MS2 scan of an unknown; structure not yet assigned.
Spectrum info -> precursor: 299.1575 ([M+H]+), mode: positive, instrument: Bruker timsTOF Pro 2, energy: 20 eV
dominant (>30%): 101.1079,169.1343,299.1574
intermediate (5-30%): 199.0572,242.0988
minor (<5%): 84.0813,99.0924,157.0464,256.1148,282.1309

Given [M+H]+, one obtains M = 299.1575 - 1.0073 = 298.1502 Da.
Within 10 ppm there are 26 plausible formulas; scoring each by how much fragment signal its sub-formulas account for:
C10H18N8O3 +0.1 ppm, 93%
C15H20F2N2O2 +3.2 ppm, 94%
C18H19FN2O +7.0 ppm, 85%
C11H27N2O3PS +7.5 ppm, 85%
C10H23FN4O3S +9.2 ppm, 82%
Given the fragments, C15H20F2N2O2 is the most plausible formula (+3.2 ppm; RDBE 6).
The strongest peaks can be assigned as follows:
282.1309 C15H18F2NO2+, loss of ammonia (H3N)
256.1148 C13H16F2NO2+, loss of C2H5N
242.0988 C12H14F2NO2+, loss of C3H7N
199.0572 C10H9F2O2+, loss of C5H12N2
169.1343 C9H17N2O+, loss of C6H4F2O
101.1079 C5H13N2+, loss of C10H8F2O2
Answer: 4-(2,4-difluorophenoxy)-1-(3-methylpiperazin-1-yl)butan-1-one; C15H20F2N2O2; CC1CN(C(=O)CCCOc2ccc(F)cc2F)CCN1
